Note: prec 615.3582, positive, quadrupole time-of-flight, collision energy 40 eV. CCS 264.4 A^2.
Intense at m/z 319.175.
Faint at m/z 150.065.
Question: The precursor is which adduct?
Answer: [2M+Na]+
Question: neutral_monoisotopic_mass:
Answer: 296.1848
Question: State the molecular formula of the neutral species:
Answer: C14H24N4O3
Question: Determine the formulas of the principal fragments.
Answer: 319.175 C14H24N4NaO3+; 150.065 C5H9N3NaO+
Question: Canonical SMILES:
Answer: COc1cc(NC(=O)NCC2(O)CCC(C)CC2)nn1C
